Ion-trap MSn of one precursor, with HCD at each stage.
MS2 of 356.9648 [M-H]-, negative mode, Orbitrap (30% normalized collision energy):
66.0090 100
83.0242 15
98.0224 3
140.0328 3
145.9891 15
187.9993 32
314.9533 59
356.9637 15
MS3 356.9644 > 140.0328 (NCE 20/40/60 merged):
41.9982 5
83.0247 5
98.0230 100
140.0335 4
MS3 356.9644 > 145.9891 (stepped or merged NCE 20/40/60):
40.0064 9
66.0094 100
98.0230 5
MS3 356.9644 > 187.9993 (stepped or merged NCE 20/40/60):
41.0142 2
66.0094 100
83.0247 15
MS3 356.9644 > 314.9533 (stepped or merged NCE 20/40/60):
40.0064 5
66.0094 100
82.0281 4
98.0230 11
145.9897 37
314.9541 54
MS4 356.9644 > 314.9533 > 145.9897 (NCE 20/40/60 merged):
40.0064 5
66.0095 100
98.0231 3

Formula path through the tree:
C11H10BrN4O3S- -(C2H2O)-> C9H8BrN4O2S- -(C7H6Br)-> C2H2N4O2S-
FORMULA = C11H11BrN4O3S
SMILES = CC(=O)Nc1n[nH]c(S(=O)(=O)Cc2ccc(Br)cc2)n1
